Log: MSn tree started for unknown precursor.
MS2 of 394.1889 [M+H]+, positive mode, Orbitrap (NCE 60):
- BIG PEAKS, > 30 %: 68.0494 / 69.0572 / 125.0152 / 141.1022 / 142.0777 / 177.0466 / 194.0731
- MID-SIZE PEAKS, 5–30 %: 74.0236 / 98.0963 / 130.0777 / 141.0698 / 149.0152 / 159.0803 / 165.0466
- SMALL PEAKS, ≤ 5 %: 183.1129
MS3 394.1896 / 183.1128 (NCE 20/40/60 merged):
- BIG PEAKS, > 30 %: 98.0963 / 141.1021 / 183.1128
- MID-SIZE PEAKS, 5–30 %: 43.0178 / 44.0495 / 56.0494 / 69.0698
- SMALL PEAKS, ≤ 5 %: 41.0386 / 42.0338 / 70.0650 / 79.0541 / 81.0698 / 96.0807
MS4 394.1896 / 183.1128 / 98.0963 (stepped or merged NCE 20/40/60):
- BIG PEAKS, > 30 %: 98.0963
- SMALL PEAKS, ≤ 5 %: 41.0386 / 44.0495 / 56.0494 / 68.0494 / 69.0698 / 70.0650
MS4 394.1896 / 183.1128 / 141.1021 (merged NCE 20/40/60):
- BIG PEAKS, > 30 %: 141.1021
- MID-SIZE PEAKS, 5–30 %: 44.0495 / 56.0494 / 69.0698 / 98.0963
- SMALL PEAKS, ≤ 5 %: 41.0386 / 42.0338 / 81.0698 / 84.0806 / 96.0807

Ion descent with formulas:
C20H29ClN3O3+, minus C11H14ClNO gives C9H15N2O2+, minus C3H3NO2 gives C6H12N+
C20H29ClN3O3+, minus C11H14ClNO gives C9H15N2O2+, minus C2H2O gives C7H13N2O+
{"formula": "C20H28ClN3O3", "smiles": "CC(=O)N1CCC(CNC(=O)N2CCC(O)(Cc3cccc(Cl)c3)C2)CC1"}
